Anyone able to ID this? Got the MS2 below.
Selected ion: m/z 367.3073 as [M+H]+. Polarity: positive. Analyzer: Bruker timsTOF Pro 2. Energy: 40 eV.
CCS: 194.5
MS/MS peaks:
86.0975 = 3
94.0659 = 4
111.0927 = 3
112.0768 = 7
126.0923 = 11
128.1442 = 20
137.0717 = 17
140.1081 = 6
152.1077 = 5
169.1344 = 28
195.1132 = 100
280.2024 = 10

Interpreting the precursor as [M+H]+ gives M = 367.3073 - 1.0073, i.e. 366.3000 Da.
Exam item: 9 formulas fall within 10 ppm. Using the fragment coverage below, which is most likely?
C20H38N4O2 +1.5 ppm, 95%
C15H39ClN8 +3.8 ppm, 69%
C13H35FN10O +5.7 ppm, 14%
C16H34N10 +8.8 ppm, 12%
C25H38N2 -9.5 ppm, 12%
Fragment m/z 169.1344 (C9H17N2O+) is derivable from C20H38N4O2 only; C15H39ClN8 lacks the atoms for it.
The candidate C20H38N4O2 wins on explained fragment intensity; error +1.5 ppm, RDBE 4.
Here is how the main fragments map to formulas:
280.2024 C15H26N3O2+, loss of C5H13N
195.1132 C10H15N2O2+, loss of C10H24N2
169.1344 C9H17N2O+, loss of C11H22N2O
137.0717 C7H9N2O+, loss of C13H30N2O
128.1442 C8H18N+, loss of C12H21N3O2
126.0923 C7H12NO+, loss of C13H27N3O
112.0768 C6H10NO+, loss of C14H29N3O
Q: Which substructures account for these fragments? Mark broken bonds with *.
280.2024 *CC(C)NC(=O)C1CCCN(C(=O)NC2CCCC2)C1
195.1132 *CC(C)NC(=O)C1CCCN(C(*)=O)C1
169.1344 *C(=O)NC(C)CN(CC)CCC
128.1442 *C(C)CN(CC)CCC
Structure: CCCN(CC)CC(C)NC(=O)C1CCCN(C(=O)NC2CCCC2)C1 (C20H38N4O2).
